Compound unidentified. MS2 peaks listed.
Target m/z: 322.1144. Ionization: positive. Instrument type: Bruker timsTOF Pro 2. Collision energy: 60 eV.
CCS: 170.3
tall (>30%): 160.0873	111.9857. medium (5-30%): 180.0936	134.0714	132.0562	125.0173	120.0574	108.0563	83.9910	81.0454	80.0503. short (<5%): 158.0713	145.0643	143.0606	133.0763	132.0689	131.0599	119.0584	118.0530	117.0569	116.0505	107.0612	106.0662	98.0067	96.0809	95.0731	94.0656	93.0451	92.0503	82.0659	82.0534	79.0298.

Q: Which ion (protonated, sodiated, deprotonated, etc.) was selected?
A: [M+H]+
Q: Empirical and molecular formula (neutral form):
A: C14H16FN5OS
Q: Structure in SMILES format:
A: CN(CC1CC(F)CN1c1cccnn1)C(=O)c1cscn1
